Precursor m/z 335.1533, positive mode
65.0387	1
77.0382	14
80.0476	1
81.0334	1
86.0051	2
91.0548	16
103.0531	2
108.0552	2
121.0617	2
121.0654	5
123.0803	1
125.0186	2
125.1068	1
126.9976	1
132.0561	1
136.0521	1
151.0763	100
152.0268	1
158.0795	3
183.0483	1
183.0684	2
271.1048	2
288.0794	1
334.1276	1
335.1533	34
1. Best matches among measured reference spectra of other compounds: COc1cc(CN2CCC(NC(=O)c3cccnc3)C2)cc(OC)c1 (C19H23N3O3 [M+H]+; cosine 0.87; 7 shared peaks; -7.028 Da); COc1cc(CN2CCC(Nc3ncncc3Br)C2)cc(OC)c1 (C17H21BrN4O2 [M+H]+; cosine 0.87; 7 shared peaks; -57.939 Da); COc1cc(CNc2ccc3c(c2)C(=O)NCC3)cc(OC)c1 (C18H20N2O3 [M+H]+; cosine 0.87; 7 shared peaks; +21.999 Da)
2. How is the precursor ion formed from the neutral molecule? [M+H]+
3. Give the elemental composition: C16H22N4O2S
4. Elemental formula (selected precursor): C16H23N4O2S+
5. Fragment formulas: 151.0763 C9H11O2+, 91.0548 C7H7+, 77.0382 C6H5+
6. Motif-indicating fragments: 91.0548 = benzyl/tropylium; 77.0382 = phenyl
7. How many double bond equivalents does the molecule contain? 8
8. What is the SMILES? COc1cc(CN2CCN(c3nc(C)ns3)CC2)cc(OC)c1
9. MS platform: Bruker timsTOF Pro 2
10. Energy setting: 20/40/60 eV combined
11. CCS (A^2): 186.8
